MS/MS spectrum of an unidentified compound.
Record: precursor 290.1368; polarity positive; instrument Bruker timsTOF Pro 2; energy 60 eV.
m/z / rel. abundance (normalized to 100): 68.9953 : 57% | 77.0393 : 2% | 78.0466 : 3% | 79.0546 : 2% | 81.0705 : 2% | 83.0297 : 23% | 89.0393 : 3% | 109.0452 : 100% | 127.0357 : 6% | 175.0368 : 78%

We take [M+H]+, so the intact neutral weighs 290.1368 - 1.0073 = 289.1295 Da.
Within 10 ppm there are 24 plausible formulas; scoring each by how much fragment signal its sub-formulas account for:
C9H16FN7O3 -1.2 ppm, 72%
C14H18F3NO2 +1.9 ppm, 100%
C17H17F2NO +5.9 ppm, 79%
Result: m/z 68.9953 explained (CF3+, C14H18F3NO2); not explained (C17H17F2NO).
best_formula=C14H18F3NO2 ppm_error=+1.9 rdbe=5
Breaking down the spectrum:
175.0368 C8H6F3O+, loss of C6H13NO
127.0357 C7H5F2+, loss of C7H14FNO2
78.0466 C6H6+, loss of C8H13F3NO2
68.9953 CF3+, loss of C13H19NO2
Structural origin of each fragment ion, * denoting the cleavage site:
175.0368 *Cc1ccc(OC(F)(F)F)cc1
78.0466 *c1ccc(*)cc1
68.9953 *C(F)(F)F
Record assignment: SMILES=OCC1CCC(NCc2ccc(OC(F)(F)F)cc2)C1; formula=C14H18F3NO2
